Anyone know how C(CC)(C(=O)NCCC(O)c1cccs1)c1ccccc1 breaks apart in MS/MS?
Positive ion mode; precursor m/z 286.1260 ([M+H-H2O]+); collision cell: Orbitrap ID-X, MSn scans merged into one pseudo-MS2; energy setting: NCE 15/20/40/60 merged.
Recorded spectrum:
148.1118,0.53 [C10H14N+] 123.0260,1.00 [C7H7S+] 119.0852,0.27 [C9H11+] 95.0490,0.19 [C6H7O+] 91.0541,0.42 [C7H7+] 79.0540,0.54 [C6H7+] 77.0384,0.27 [C6H5+] 44.9793,0.28
